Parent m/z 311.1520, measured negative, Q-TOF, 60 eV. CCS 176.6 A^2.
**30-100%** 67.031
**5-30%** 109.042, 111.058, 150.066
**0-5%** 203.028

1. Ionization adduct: [M-H]-
2. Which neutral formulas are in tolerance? C17H20N4O2 (+2.1 ppm), C14H24ClF3N2 (+4.1 ppm), C12H20F4N4O (+6.3 ppm), C12H26FN2O4P (-6.9 ppm); 32 CHNOPSFCl formulas within 10 ppm
3. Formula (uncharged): C17H20N4O2
4. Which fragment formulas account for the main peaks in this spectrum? 150.066 C7H8N3O-, 109.042 C5H5N2O-, 67.031 C3H3N2-
5. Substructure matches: amide, benzene ring, pyrrolidine, pyrazole
6. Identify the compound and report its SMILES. c1ccc(CCC(=O)N2CCC(NC(=O)c3cc[nH]n3)C2)cc1
